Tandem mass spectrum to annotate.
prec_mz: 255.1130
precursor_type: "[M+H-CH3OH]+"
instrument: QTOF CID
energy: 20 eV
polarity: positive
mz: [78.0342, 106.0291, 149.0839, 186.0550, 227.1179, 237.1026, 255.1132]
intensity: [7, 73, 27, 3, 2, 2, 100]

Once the [M+H-CH3OH]+ adduct is accounted for, M = 255.1130 + 31.0189 = 286.1319 Da.
Formula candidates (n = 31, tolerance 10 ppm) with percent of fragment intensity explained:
C16H18N2O3 +0.7 ppm, 100%
C11H19ClN6O +3.7 ppm, 97%
C10H19N6O2P +4.3 ppm, 100%
Coverage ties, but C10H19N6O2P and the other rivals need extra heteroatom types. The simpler C16H18N2O3 is right (+0.7 ppm; RDBE 9).
Main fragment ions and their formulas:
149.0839 C9H11NO+, loss of C6H4NO
106.0291 C6H4NO+, loss of C9H11NO
78.0342 C5H4N+, loss of C10H11NO2
Substructure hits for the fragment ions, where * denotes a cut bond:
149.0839 *Cc1ccc(C2CCCN2*)o1
106.0291 *C(=O)c1cccnc1
78.0342 *c1cccnc1
Structure: COCc1ccc(C2CCCN2C(=O)c2cccnc2)o1 (C16H18N2O3).
